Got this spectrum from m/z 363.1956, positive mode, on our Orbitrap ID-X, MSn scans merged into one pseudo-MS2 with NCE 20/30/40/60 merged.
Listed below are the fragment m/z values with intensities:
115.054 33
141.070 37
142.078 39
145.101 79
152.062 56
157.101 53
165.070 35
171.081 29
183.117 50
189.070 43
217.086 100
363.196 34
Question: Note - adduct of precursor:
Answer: [M+H-2H2O]+
Question: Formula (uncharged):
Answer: C24H30O5
Question: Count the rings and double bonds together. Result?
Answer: 10
Question: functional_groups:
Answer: carboxylic acid; alcohol; benzene ring; alkyne
Question: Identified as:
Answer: beraprost
Question: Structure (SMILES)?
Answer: CC#CCC(C)C(O)C=CC1C(O)CC2Oc3c(CCCC(=O)O)cccc3C21
